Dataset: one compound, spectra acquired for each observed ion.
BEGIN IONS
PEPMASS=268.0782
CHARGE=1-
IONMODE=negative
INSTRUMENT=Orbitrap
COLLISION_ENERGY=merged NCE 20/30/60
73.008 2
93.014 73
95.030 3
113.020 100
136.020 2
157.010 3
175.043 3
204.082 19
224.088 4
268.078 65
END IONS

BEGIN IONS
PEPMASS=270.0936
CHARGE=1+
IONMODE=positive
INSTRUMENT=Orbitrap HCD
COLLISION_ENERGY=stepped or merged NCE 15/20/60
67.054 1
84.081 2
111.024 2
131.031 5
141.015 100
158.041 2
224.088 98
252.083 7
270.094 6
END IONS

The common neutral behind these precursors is 269.0855 from 268.0782 as [M-H]-; 269.0863 from 270.0936 as [M+H]+.
{"formula": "C13H13F2NO3", "fragments": "from the [M+H]+ precursor, 252.083 C13H12F2NO2+; 224.088 C12H12F2NO+; 141.015 C7H3F2O+", "smiles": "O=C(O)C1(NC(=O)c2cc(F)ccc2F)CCCC1"}
